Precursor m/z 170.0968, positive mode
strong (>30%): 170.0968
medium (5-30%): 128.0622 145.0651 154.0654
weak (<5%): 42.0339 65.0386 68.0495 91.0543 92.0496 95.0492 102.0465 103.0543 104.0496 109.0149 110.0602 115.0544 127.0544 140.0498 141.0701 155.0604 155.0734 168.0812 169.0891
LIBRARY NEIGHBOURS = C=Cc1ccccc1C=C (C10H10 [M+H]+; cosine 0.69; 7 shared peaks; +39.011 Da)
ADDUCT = [M]+
FORMULA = C12H12N+
SMILES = C[n+]1ccc(-c2ccccc2)cc1
NAME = Cyperquat
INSTRUMENT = Orbitrap ID-X
COLLISION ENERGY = NCE 20/60/75 merged
